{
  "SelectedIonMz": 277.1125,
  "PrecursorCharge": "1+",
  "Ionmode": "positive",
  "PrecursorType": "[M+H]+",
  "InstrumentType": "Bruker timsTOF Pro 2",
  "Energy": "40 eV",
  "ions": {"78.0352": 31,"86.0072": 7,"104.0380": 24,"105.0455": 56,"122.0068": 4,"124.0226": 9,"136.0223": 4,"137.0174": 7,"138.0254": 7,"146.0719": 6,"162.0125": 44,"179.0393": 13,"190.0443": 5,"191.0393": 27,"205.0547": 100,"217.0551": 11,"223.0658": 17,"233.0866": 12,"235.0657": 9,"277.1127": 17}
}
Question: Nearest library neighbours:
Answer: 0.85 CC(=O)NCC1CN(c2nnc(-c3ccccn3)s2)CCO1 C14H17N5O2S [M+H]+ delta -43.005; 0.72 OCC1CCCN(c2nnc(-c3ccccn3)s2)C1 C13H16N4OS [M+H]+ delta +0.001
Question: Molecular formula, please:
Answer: C13H16N4OS
Question: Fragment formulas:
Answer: 205.0547 C9H9N4S+, 162.0125 C7H4N3S+, 78.0352 C5H4N+
Question: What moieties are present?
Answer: pyridine; morpholine
Question: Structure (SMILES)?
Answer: c1cccc(-c2nnc(N3CCOC(CC)C3)s2)n1
